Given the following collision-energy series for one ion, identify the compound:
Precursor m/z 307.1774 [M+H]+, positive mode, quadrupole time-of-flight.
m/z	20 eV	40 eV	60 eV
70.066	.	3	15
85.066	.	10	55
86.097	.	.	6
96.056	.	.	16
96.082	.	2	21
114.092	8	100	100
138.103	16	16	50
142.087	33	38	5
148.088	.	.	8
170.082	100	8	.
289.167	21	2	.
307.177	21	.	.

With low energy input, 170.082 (C8H12NO3+) is the prominent product ion; with high energy input, 114.092 (C6H12NO+) is.
{"fragments": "289.167 C15H21N4O2+; 170.082 C8H12NO3+; 142.087 C7H12NO2+; 138.103 C7H12N3+; 114.092 C6H12NO+; 96.082 C6H10N+; 96.056 C4H6N3+; 85.066 C5H9O+", "formula": "C15H22N4O3", "smiles": "O=C(CN1CCCCC(O)C1=O)Nc1cc2n(n1)CCCC2"}
